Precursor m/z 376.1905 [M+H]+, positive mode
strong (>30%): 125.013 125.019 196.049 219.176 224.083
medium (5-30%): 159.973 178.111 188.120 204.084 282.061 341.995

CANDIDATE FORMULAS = C19H26ClN5O (+1.7 ppm), C12H31ClN5O4P (+8.0 ppm), C12H25N9O3S (+8.3 ppm), C11H27F2N7O3S (-8.5 ppm), C21H29NO3S (-9.6 ppm); 66 CHNOPSFCl formulas within 10 ppm
FORMULA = C19H26ClN5O
PRECURSOR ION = C19H27ClN5O+
SMILES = CC(NC1CCOC1c1ccc(Cl)cc1)c1nnnn1C1CCCCC1
INSTRUMENT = Bruker timsTOF Pro 2
COLLISION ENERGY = 20/40/60 eV combined
CCS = 257.6
